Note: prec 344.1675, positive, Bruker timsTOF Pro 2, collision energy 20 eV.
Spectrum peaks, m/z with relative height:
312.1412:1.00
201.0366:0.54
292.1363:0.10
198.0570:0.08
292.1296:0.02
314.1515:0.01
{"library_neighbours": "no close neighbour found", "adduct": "[M+H]+", "candidate_formulas": "C20H25NO2S (-1.1 ppm), C17H23F2NO4 (+2.1 ppm), C12H24ClF2N5O2 (+4.6 ppm); 47 CHNOPSFCl formulas within 10 ppm", "formula": "C17H23F2NO4", "fragments": "312.1412 C16H20F2NO3+; 201.0366 C9H7F2O3+", "rdbe": "6", "name": "2-(difluoromethoxy)-4-methoxy-N-[(1-methoxycyclohexyl)methyl]benzamide", "smiles": "O(C)C1(CNC(=O)c2ccc(OC)cc2OC(F)F)CCCCC1"}
